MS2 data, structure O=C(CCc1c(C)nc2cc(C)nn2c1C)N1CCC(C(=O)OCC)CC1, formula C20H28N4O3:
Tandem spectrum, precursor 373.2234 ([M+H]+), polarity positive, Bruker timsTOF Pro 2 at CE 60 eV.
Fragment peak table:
strong (>30%): 174.103 [C10H12N3+]
medium (5-30%): 92.050 [C6H6N+] 106.066 [C7H8N+] 112.076 [C6H10NO+] 133.076 147.092 159.079 216.114 [C12H14N3O+]
